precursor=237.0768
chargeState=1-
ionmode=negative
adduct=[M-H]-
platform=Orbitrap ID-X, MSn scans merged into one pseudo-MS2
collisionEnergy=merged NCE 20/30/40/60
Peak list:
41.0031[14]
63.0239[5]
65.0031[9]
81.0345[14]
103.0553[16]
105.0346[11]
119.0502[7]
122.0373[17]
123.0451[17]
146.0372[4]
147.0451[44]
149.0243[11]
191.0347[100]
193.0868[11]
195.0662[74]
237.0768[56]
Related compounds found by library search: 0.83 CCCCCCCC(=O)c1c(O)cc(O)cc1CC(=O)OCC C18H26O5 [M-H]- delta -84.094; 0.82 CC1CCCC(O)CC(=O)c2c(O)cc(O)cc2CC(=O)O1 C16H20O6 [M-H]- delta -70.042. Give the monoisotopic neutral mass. 238.0841. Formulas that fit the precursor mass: C12H14O5 (-0.2 ppm), C8H10F4N4 (-0.3 ppm), C7H15ClN4O3 (+3.4 ppm), C13H18S2 (-3.8 ppm), C9H15FO6 (-5.0 ppm); 7 CHNOPSFCl formulas within 5 ppm. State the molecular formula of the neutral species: C12H14O5. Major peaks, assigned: 195.0662 C10H11O4-, 191.0347 C10H7O4-, 147.0451 C9H7O2-, 123.0451 C7H7O2-, 122.0373 C7H6O2-. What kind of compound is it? Organic oxygen compounds > Organooxygen compounds. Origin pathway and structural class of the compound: Polyketides > Aromatic polyketides > Aromatic polyketides with side chains. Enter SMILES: CCOC(=O)Cc1cc(O)cc(O)c1C(C)=O. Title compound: Curvulin.
